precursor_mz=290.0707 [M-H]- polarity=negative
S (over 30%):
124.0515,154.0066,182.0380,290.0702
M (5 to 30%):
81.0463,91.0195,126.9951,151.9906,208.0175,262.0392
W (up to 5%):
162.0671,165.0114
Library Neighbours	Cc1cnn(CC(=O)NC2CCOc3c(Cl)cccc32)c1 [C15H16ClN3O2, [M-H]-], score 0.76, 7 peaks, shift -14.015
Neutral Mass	291.0775
Formula	C14H14ClN3O2
Fragments	262.0392 C12H9ClN3O2-, 182.0380 C9H9ClNO-, 154.0066 C7H5ClNO-, 151.9906 C7H3ClNO-, 126.9951 C6H4ClO-, 124.0515 C5H6N3O-, 91.0195 C6H3O-, 81.0463 C4H5N2-
Smiles	C1(NC(=O)c2nc[nH]c2C)CCOc2c(Cl)cccc21
Instrument	Bruker timsTOF Pro 2
Collision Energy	20/40/60 eV combined
Ccs	171.5
